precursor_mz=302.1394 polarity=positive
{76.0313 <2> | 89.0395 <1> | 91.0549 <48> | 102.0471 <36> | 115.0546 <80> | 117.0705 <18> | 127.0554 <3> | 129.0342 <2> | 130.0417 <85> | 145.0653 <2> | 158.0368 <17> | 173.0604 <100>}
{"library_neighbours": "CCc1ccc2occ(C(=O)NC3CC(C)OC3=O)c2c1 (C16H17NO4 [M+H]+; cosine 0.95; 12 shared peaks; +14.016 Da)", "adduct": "[M+H]+", "formula": "C17H19NO4", "smiles": "CCc1ccc2occ(C(=O)NC3C(=O)OCC3(C)C)c2c1", "instrument": "Bruker timsTOF Pro 2", "collision_energy": "60 eV", "ccs": "167.5"}
